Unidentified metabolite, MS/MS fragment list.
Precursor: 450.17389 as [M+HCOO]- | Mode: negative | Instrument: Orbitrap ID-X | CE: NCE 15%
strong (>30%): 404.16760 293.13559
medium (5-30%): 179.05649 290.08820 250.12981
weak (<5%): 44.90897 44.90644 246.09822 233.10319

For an [M+HCOO]- ion, the uncharged species has mass 450.17389 - 44.9982 = 405.1757 Da.
Accurate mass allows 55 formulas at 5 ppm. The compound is C17H23N7O5 (-0.9 ppm, 10 rings plus double bonds).
Fragment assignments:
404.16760 C17H22N7O5-, loss of formic acid from the adduct (CH2O2)
290.08820 C12H12N5O4-, loss of C6H12N2O3
The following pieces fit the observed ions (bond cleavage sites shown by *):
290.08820 *C(=O)C(Cc1cnc[nH]1)NC(=O)C1CC(=O)N(C)C(=O)N1
Identity: Taltirelin, C17H23N7O5, structure CN1C(=O)CC(C(=O)NC(Cc2cnc[nH]2)C(=O)N2CCCC2C(N)=O)NC1=O.
What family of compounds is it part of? Organic acids and derivatives > Carboxylic acids and derivatives > Amino acids, peptides, and analogues
